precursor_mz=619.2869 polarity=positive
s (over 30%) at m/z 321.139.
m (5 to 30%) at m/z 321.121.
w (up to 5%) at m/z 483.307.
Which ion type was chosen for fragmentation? [2M+Na]+. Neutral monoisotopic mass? 298.1493. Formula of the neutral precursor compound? C15H20F2N2O2. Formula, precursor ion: C30H40F4N4NaO4+. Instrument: Bruker timsTOF Pro 2. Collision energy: 60 eV. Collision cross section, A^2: 241.7.
